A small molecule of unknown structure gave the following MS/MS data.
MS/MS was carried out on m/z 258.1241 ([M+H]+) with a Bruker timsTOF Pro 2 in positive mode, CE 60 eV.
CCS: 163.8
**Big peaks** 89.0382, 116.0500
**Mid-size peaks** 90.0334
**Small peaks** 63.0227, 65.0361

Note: [M+H]+ assumed; M = 258.1241 - 1.0073 = 257.1168 Da.
There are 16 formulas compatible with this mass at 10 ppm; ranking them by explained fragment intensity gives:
C14H15N3O2 +1.5 ppm, 100%
C7H12FN9O +7.5 ppm, 98%
C11H16FN3O3 -2.9 ppm, 72%
C14H15N3O2 explains the most fragment signal, so it is taken as the formula (+1.5 ppm, 9 rings plus double bonds).
Taking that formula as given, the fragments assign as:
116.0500 C8H6N+, loss of C6H10N2O2
89.0382 C7H5+, loss of C7H11N3O2
All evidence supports C14H15N3O2 with the connectivity CC(C)(C)c1noc(=O)n1Cc1ccc(C#N)cc1.
